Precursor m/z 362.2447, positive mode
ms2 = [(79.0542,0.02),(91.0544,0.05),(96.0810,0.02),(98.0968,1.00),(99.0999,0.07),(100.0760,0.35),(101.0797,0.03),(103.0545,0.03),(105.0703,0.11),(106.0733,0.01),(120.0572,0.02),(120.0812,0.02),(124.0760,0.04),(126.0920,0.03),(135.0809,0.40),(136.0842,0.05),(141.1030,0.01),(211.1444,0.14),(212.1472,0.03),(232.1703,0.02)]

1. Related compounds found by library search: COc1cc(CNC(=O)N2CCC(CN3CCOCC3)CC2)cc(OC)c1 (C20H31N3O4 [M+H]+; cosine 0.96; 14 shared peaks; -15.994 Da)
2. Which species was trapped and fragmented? [M+H]+
3. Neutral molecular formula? C20H31N3O3
4. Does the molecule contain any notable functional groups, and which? methoxy; tertiary amine; urea; benzene ring; piperidine; morpholine
5. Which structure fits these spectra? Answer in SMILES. COCc1ccc(CNC(=O)N2CCC(CN3CCOCC3)CC2)cc1
6. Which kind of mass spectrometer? Bruker timsTOF Pro 2
7. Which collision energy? 40 eV
8. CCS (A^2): 180.3
